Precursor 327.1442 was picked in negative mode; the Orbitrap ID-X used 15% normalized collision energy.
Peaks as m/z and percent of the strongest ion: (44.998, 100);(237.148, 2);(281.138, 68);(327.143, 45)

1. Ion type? [M+HCOO]-
2. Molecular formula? C15H22O5
3. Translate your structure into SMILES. CC1(CO)CC2C(O)C3=C(CC(C)(O)C2C1)C(=O)OC3
4. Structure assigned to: Lactarorufin B
5. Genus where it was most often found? Lactarius
